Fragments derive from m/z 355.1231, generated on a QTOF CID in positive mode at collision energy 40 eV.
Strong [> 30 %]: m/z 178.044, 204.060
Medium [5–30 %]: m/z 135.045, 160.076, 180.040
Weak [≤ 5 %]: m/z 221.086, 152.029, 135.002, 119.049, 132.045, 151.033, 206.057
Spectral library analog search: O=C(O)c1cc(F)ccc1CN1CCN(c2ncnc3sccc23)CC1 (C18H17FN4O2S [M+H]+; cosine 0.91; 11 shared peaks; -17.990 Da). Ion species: [M+H]+. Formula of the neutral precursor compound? C18H18N4O2S. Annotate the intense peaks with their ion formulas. 221.086 C10H13N4S+; 204.060 C10H10N3S+; 178.044 C8H8N3S+; 160.076 C10H10NO+; 135.045 C8H7O2+. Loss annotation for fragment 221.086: C8H6O2. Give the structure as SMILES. O=C(O)c1ccccc1CN1CCN(c2ncnc3sccc23)CC1.
